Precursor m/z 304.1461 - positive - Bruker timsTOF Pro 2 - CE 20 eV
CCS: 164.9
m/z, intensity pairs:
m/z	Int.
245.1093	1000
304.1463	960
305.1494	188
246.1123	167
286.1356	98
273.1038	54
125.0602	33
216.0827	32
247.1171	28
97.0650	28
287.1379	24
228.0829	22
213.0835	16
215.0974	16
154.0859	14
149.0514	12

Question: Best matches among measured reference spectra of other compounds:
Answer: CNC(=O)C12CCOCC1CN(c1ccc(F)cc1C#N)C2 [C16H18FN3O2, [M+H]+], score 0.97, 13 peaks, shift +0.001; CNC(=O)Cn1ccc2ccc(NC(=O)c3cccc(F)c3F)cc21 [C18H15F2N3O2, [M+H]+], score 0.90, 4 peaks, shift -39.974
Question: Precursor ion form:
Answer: [M+H]+
Question: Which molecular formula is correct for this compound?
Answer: C16H18FN3O2
Question: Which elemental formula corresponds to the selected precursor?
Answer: C16H19FN3O2+
Question: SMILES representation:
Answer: CNC(=O)C12CCOCC1CN(c1cccc(F)c1C#N)C2
Question: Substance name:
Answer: (3aR,7aR)-2-(2-cyano-3-fluorophenyl)-N-methyl-octahydropyrano[3,4-c]pyrrole-7a-carboxamide
